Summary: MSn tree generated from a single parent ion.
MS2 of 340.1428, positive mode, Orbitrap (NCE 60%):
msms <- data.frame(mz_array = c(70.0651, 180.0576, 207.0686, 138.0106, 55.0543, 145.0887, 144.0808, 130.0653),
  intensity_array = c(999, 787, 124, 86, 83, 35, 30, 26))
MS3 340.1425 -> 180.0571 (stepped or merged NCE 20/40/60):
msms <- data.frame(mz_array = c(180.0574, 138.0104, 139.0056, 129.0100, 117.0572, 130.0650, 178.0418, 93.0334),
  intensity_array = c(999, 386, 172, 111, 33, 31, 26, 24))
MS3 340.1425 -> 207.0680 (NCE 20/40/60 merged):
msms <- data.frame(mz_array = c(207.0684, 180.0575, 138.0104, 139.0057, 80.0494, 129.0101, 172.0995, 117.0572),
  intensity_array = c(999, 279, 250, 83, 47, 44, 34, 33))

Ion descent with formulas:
C16H23ClN3O3+ -(C6H12N2O3)-> C10H11ClN+
C16H23ClN3O3+ -(C5H11NO3)-> C11H12ClN2+
{"adduct": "[M+H]+", "formula": "C16H22ClN3O3", "smiles": "CCC(CO)NC(=O)NC1CCCN(c2ccccc2Cl)C1=O"}
